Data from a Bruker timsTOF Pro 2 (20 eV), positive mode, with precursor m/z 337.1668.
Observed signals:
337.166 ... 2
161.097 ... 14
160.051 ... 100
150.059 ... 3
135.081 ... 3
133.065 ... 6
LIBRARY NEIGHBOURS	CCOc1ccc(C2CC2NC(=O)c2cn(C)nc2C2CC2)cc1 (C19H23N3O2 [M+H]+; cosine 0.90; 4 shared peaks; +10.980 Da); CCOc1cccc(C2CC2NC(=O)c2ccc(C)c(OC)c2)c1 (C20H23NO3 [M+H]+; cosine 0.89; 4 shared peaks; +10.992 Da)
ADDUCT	[M+H]+
NEUTRAL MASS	336.1586
FORMULA	C19H20N4O2
FRAGMENTS	161.097 C11H13O+, 160.051 C8H6N3O+, 135.081 C9H11O+, 133.065 C9H9O+
SMILES	CCOc1ccc(C2CC2NC(=O)c2c(C)nn3cccnc23)cc1
